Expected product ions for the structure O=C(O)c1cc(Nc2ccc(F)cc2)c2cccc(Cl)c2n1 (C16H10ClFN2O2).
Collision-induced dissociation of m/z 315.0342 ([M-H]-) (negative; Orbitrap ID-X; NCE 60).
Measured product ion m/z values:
**HIGH (over 30%)** 269.0276 / 271.0434
**MID (5 to 30%)** 235.0667 / 177.0216 / 233.0509 / 251.0369
**LOW (up to 5%)** 215.0606 / 249.0218
